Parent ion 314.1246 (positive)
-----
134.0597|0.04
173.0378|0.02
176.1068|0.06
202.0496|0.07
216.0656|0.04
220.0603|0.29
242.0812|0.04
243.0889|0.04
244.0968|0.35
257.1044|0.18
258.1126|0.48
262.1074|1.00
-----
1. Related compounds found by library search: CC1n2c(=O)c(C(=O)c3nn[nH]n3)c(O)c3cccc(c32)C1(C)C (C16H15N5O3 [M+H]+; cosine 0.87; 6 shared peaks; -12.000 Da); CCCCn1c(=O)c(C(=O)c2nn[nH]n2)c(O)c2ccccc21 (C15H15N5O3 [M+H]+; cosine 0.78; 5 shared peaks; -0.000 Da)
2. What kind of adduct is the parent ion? [M+H]+
3. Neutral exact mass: 313.1175
4. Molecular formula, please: C15H15N5O3
5. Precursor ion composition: C15H16N5O3+
6. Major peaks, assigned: 244.0968 C14H14NO3+, 242.0812 C14H12NO3+, 202.0496 C11H8NO3+, 176.1068 C11H14NO+
7. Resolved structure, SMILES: CC(C)c1ccc2c(c1)c(O)c(C(=O)c1nn[nH]n1)c(=O)n2C
8. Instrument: Orbitrap ID-X
9. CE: NCE 30
